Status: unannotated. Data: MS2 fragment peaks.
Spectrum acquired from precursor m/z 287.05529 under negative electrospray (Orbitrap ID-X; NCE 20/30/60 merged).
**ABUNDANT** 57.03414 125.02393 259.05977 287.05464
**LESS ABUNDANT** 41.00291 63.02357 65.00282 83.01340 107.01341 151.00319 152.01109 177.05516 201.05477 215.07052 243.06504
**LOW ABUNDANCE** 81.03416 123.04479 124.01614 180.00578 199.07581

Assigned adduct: [M-H]-. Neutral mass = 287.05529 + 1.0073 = 288.0626 Da.
25 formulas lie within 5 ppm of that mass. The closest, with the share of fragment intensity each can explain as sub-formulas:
C10H13ClN4O4 +0.1 ppm, 94%
C9H13N4O5P +0.7 ppm, 97%
C7H15F2N4O2PS +1.5 ppm, 91%
C13H14F2O3S -2.1 ppm, 100%
C15H12O6 -2.9 ppm, 100%
Fragment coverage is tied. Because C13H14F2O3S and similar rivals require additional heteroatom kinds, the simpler C15H12O6 is chosen (-2.9 ppm; RDBE 10).
Annotated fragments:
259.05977 C14H11O5-, loss of carbon monoxide (CO)
243.06504 C14H11O4-, loss of CO2
201.05477 C12H9O3-, loss of C3H2O3
125.02393 C6H5O3-, loss of C9H6O3
63.02357 C5H3-, loss of C10H8O6
So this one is aromadendrin, C15H12O6, with SMILES O=C1c2c(O)cc(O)cc2OC(c2ccc(O)cc2)C1O.
What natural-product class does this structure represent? Shikimates and Phenylpropanoids; Flavonoids; Dihydroflavonols
